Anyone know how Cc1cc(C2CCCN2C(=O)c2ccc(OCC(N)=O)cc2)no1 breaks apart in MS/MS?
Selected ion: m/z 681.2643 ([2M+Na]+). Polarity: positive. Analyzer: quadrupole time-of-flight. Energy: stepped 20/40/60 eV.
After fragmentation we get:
178.0501  0.30 C9H8NO3+
269.0904  0.02 C13H14N2NaO3+
352.1278  1.00 C17H19N3NaO4+
CCS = 257.3
